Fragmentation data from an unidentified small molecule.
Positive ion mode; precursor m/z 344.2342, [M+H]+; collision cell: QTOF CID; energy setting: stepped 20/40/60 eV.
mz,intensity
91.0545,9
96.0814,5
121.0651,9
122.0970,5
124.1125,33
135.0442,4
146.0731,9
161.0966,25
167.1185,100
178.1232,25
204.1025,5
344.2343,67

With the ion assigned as [M+H]+, the free molecule has mass 344.2342 - 1.0073 = 343.2269.
Against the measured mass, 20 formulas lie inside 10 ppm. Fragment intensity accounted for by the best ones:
C17H30FN3O3 -0.6 ppm, 85%
C20H29N3O2 +2.8 ppm, 100%
C15H30ClN7 +5.2 ppm, 45%
C17H33N3O2S -7.1 ppm, 81%
C13H26FN9O +7.3 ppm, 96%
Fragment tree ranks C20H29N3O2 first (+2.8 ppm, RDBE 8).
Explaining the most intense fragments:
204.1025 C12H14NO2+, loss of C8H16N2
178.1232 C11H16NO+, loss of C9H14N2O
167.1185 C9H15N2O+, loss of C11H15NO
161.0966 C11H13O+, loss of C9H17N3O
146.0731 C8H8N3+, loss of C12H22O2
124.1125 C8H14N+, loss of C12H16N2O2
122.0970 C8H12N+, loss of C12H18N2O2
121.0651 C8H9O+, loss of C12H21N3O
91.0545 C7H7+, loss of C13H23N3O2; benzyl/tropylium
Which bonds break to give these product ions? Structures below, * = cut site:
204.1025 *C(=O)N1CCC(c2ccc(OC)cc2)C1
178.1232 *N1CCC(c2ccc(OC)cc2)C1
167.1185 *C(=O)NC1CCN(C2CC2)CC1
161.0966 *CCC(C*)c1ccc(OC)cc1
What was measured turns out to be COc1ccc(C2CCN(C(=O)NC3CCN(C4CC4)CC3)C2)cc1, i.e. C20H29N3O2.
